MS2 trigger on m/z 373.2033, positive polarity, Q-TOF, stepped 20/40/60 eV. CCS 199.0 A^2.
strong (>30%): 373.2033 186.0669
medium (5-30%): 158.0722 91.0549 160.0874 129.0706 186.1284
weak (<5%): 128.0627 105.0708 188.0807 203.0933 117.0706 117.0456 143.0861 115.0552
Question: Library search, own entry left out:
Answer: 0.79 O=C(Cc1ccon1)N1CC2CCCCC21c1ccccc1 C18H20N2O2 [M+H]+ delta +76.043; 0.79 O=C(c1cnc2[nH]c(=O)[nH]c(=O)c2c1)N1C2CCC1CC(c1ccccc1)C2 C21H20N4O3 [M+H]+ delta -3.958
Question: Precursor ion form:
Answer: [M+H]+
Question: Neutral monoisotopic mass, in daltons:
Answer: 372.1950
Question: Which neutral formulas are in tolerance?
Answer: C13H33N4O4PS (0.0 ppm), C23H24N4O (+2.7 ppm), C22H28O5 (+6.3 ppm); 60 CHNOPSFCl formulas within 10 ppm
Question: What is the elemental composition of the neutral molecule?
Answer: C23H24N4O
Question: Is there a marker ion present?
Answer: 91.0549 = benzyl/tropylium
Question: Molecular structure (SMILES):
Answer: Cc1nc(-c2ccc(C(=O)N3C4CCC3CC(c3ccccc3)C4)cc2)n[nH]1
